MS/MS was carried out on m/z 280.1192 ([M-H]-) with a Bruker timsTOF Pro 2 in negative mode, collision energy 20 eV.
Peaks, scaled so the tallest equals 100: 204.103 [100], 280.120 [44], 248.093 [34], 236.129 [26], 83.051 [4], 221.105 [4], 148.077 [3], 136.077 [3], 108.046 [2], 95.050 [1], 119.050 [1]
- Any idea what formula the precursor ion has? C14H18NO5-
- State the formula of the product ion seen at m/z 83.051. C5H7O-
- Assigned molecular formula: C14H19NO5
- Degree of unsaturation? 6
- Tentative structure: o1c(CC)ccc1C(COC)NC(=O)C1CC1C(=O)O
- What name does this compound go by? 2-{[1-(5-ethylfuran-2-yl)-2-methoxyethyl]carbamoyl}cyclopropane-1-carboxylic acid
